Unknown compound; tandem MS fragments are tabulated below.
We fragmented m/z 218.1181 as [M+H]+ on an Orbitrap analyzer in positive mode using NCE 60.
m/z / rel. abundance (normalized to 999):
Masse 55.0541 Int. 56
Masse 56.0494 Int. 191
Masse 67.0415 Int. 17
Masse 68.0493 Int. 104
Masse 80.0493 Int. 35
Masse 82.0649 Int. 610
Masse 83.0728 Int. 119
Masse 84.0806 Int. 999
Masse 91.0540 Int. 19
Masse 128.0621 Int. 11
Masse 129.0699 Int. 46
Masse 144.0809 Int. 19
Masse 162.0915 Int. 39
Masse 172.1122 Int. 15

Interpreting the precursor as [M+H]+ gives M = 218.1181 - 1.0073, i.e. 217.1108 Da.
We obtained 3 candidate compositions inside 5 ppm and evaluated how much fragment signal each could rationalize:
C6H15N7S -0.6 ppm, 93%
C13H15NO2 +2.5 ppm, 100%
C10H16FNO3 -2.8 ppm, 93%
The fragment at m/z 129.0699 argues against C6H15N7S, since only C13H15NO2 gives a fit, namely C10H9+.
The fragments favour C13H15NO2 (+2.5 ppm; RDBE 7).
Interpretation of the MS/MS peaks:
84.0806 C5H10N+, loss of C8H6O2; tetrahydropyridinium (piperidine type)
83.0728 C5H9N+, loss of C8H7O2
82.0649 C5H8N+, loss of C8H8O2
68.0493 C4H6N+, loss of C9H10O2
56.0494 C3H6N+, loss of C10H10O2
With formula C13H15NO2, the structure that explains the spectrum is O=C1C=C2C=CC3CC2(O1)C1CCCCN31.
Structural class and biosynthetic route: Alkaloids; Lysine alkaloids; Quinolizidine alkaloids
Which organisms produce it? Flueggea suffruticosa, Flueggea virosa, Margaritaria indica and 1 more
